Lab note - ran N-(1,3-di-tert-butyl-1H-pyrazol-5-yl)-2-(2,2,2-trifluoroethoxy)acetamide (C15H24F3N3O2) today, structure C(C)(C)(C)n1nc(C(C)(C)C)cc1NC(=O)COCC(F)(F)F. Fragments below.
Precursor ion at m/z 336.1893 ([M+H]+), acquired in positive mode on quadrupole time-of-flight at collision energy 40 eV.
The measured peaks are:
picco 96.057: 18; picco 113.022: 54; picco 124.051: 39; picco 137.096: 11; picco 140.119: 11; picco 152.119: 66; picco 162.103: 14; picco 180.114: 64; picco 206.054: 13; picco 224.065: 28; picco 252.133: 4; picco 262.117: 84; picco 280.128: 100
CCS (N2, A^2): 178.0
